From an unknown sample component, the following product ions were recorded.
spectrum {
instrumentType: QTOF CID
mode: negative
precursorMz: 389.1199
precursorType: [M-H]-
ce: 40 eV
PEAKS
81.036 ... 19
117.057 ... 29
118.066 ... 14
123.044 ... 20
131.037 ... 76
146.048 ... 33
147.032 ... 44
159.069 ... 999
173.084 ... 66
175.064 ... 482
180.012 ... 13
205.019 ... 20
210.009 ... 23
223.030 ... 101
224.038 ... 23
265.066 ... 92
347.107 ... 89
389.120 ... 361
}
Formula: C19H22N2O5S
Groups: lactam, sulfonamide, benzene ring, morpholine, furan
Smiles: c1c(S(=O)(=O)N2CCOCC2c2ccc(C)o2)ccc2c1CCCC(=O)N2
Name: 7-{[3-(5-methylfuran-2-yl)morpholin-4-yl]sulfonyl}-2,3,4,5-tetrahydro-1H-1-benzazepin-2-one
